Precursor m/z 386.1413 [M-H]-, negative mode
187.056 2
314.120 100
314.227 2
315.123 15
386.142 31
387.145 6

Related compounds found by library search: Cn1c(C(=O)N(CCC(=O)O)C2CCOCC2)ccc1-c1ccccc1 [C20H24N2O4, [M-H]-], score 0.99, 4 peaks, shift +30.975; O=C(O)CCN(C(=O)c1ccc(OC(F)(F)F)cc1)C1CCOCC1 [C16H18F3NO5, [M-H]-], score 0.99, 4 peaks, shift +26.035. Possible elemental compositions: C21H22FNO5 (+1.0 ppm), C18H27Cl2N3O2 (+1.4 ppm), C14H23Cl2N9 (+8.3 ppm); 99 CHNOPSFCl formulas within 10 ppm. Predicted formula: C21H22FNO5. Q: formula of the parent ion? C21H21FNO5-. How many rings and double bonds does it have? 11. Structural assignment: O=C(O)CCN(C(=O)c1ccc(Oc2cccc(F)c2)cc1)C1CCOCC1. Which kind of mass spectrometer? Bruker timsTOF Pro 2. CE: 20 eV. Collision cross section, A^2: 195.5.
